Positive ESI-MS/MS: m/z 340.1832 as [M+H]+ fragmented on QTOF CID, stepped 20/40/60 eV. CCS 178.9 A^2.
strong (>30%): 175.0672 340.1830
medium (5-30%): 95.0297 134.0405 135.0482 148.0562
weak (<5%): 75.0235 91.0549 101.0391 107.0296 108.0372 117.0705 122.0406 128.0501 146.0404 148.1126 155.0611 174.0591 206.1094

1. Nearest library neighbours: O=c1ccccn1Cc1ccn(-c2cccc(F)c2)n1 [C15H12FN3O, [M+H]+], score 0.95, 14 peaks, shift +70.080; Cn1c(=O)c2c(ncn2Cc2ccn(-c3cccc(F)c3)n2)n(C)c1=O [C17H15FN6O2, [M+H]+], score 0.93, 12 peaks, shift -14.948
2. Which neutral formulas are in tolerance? C18H27FNO2P (-1.2 ppm), C14H30ClN3O2S (+3.5 ppm), C20H22FN3O (+3.6 ppm), C13H30N3O3PS (+4.1 ppm); 30 CHNOPSFCl formulas within 10 ppm
3. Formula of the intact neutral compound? C20H22FN3O
4. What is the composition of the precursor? C20H23FN3O+
5. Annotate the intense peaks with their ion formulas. 175.0672 C10H8FN2+, 95.0297 C6H4F+
6. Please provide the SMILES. CN(Cc1ccn(-c2cccc(F)c2)n1)C(CO)Cc1ccccc1
